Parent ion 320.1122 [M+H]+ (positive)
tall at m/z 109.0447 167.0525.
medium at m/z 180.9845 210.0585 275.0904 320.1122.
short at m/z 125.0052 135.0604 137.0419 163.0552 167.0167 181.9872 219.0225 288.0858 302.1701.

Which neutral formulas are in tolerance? C11H18ClN5O4 (+0.6 ppm), C10H18N5O5P (+1.2 ppm), C11H17F4NO5 (+2.0 ppm), C17H18FNO2S (+2.2 ppm), C8H19ClFN5O5 (-3.0 ppm); 26 CHNOPSFCl formulas within 5 ppm. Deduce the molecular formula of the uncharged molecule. C17H18FNO2S. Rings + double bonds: 9. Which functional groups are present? amide; benzene ring; thiophene; aryl fluoride. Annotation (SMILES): c1cc(CNC(=O)C2(c3cccs3)CCOCC2)ccc1F. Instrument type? Orbitrap ID-X. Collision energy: 20% (normalized).
